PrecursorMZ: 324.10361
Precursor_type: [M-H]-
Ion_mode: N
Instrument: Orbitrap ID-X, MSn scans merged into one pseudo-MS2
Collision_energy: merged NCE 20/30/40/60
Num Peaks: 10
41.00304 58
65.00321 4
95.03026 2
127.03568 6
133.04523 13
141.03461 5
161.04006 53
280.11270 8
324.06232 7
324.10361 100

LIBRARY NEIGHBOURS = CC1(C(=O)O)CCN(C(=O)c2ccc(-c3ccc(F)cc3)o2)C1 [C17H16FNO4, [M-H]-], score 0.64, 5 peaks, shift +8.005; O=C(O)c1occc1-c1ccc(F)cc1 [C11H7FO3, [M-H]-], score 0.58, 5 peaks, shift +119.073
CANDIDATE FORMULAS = C11H20FN3O5S (+0.4 ppm), C19H16FNO3 (-1.6 ppm), C8H18F3N3O7 (+3.7 ppm), C17H16ClN5 (+4.5 ppm); 29 CHNOPSFCl formulas within 5 ppm
FORMULA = C19H16FNO3
FRAGMENTS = 280.11270 C18H15FNO-; 133.04523 C9H6F-; 65.00321 C4HO-
NEUTRAL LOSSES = CO2 (carbon dioxide) to 280.11270
SMILES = O=C(O)c1ccc(CNCc2ccc(-c3ccccc3F)o2)cc1
